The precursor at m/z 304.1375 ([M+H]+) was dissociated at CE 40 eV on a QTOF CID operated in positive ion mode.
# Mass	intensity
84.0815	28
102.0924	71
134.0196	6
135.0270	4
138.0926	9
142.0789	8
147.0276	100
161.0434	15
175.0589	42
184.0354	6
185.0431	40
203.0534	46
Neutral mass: 303.1293. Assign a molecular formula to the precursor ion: C17H22NO2S+. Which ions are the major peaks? 203.0534 C12H11OS+, 185.0431 C12H9S+, 175.0589 C11H11S+, 161.0434 C10H9S+, 147.0276 C9H7S+, 138.0926 C8H12NO+, 102.0924 C5H12NO+, 84.0815 C5H10N+. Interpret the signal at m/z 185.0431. C12H9S+. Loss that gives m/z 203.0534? C5H11NO. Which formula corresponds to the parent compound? C17H21NO2S. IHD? 8. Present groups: amide, alcohol, benzene ring, pyrrolidine, thiophene. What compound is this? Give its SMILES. O=C(CCCc1csc2ccccc12)N1CCCC1CO.
